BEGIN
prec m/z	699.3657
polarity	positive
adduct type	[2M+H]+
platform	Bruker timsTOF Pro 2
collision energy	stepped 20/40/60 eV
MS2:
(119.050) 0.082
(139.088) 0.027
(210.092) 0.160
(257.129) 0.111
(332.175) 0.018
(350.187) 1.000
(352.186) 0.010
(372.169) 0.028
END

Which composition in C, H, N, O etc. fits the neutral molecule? C21H23N3O2. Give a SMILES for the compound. O=C(Nc1ccccc1)c1cccc(CN2CCC3C(=O)NCC3C2)c1.
